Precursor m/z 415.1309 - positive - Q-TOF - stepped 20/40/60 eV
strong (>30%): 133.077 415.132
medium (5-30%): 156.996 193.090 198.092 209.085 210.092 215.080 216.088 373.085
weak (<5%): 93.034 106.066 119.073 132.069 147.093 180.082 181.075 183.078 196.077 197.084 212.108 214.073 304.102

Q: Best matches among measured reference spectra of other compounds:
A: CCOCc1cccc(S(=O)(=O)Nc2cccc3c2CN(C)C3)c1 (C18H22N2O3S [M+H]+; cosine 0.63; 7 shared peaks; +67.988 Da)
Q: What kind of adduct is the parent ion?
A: [M+H]+
Q: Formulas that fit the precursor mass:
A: C10H24F2N4O9S (+1.0 ppm), C21H25ClF2O2S (+1.1 ppm), C19H21F3N2O3S (+2.7 ppm), C16H25ClF6OS (+4.2 ppm), C26H19FO4 (-7.5 ppm); 218 CHNOPSFCl formulas within 10 ppm
Q: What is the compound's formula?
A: C19H21F3N2O3S
Q: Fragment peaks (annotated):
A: 373.085 C16H16F3N2O3S+, 304.102 C16H18NO3S+, 215.080 C10H10F3N2+, 156.996 C6H5O3S+, 93.034 C6H5O+
Q: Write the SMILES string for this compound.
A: CC(C)Oc1ccc(S(=O)(=O)Nc2cccc3c2CN(CC(F)(F)F)C3)cc1
